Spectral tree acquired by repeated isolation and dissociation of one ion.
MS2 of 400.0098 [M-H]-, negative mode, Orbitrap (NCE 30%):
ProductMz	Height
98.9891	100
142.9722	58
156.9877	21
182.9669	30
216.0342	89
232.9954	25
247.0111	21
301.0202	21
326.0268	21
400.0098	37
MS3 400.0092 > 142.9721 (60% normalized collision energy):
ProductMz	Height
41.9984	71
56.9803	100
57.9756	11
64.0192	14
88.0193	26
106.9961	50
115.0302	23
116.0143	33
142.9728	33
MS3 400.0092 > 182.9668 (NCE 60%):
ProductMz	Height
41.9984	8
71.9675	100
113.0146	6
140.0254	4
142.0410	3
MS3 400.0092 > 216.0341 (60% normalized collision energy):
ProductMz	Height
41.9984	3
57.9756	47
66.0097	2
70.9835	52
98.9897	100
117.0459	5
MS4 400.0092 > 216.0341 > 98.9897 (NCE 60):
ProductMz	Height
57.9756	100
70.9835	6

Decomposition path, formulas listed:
C17H11ClN5OS2- -(C11H7N5OS)-> C6H4ClS-
C17H11ClN5OS2- -(C9H7N5S)-> C8H4ClOS-
Neutral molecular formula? C17H12ClN5OS2. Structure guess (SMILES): O=C(CSc1ccc(Cl)cc1)Nc1ccc(-c2nn3cnnc3s2)cc1.
